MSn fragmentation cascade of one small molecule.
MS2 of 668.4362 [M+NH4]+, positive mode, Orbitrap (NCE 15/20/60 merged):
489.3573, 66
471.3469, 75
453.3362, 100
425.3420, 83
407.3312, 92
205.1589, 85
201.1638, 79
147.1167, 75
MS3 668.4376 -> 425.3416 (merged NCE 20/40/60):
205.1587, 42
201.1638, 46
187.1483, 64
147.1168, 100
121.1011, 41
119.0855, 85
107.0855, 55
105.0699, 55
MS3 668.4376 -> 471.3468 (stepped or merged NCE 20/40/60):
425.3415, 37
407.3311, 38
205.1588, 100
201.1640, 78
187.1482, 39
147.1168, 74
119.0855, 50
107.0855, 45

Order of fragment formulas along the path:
C36H62NO10+ -(C7H17NO8)-> C29H45O2+
C36H62NO10+ -(C6H15NO6)-> C30H47O4+
Question: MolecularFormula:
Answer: C36H58O10
Question: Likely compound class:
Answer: Prenol lipids / Terpene glycosides
Question: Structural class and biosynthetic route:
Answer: Terpenoids > Triterpenoids > Ursane and Taraxastane triterpenoids
Question: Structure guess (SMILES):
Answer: CC1CCC2(C(=O)OC3OC(CO)C(O)C(O)C3O)CCC3(C)C(=CCC4C5(C)CC(O)C(O)C(C)(C)C5CCC43C)C2C1(C)O
